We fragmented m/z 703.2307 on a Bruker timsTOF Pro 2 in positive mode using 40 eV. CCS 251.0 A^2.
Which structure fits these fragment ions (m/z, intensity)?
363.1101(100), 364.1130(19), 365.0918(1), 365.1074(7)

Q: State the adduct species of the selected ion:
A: [2M+Na]+
Q: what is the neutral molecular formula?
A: C14H20N4O4S
